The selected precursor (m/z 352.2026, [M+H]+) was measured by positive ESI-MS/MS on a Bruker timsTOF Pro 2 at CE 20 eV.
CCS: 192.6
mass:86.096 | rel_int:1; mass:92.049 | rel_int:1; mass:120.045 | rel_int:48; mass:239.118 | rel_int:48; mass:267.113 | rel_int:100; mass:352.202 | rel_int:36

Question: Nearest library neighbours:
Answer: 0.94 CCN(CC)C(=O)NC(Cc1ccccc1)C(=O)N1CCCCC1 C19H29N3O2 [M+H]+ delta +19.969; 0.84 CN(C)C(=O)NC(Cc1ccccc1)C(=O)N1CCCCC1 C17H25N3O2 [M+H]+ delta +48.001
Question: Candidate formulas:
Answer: C14H25N9S (-0.1 ppm), C21H25N3O2 (+1.8 ppm), C14H22FN9O (+6.2 ppm); 33 CHNOPSFCl formulas within 10 ppm
Question: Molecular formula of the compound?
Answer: C21H25N3O2
Question: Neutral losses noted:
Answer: C5H11N (piperidine) to 267.113
Question: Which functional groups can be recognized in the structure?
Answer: amide; benzene ring; pyridine; piperidine
Question: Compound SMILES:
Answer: Cc1ccc(N(CC(=O)N2CCCCC2)C(=O)c2ccc(C)nc2)cc1
